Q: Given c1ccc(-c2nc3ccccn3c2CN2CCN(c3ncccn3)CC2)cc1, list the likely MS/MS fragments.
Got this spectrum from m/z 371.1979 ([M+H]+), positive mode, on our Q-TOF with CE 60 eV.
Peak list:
strong (>30%): 148.088 195.093 207.092
medium (5-30%): 78.034 79.031 122.072 167.075 205.077 206.085
weak (<5%): 91.055 133.065 162.091 168.081 180.081
